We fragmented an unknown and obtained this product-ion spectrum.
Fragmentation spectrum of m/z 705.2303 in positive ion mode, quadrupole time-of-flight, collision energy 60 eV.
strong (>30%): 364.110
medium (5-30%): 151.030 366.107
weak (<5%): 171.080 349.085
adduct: [2M+Na]+
formula: C18H19N3O2S
groups: methoxy, urea, benzene ring, thiazole
smiles: COc1ccc2ccccc2c1CNC(=O)N(C)Cc1nccs1
